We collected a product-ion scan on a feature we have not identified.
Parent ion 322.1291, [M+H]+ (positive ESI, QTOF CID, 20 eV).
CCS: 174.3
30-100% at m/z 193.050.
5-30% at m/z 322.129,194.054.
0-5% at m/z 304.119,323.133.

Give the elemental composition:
C16H19NO6
Proposed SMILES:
COc1cc(C(=O)N2CCCC(C(=O)O)C2)cc2c1OCCO2
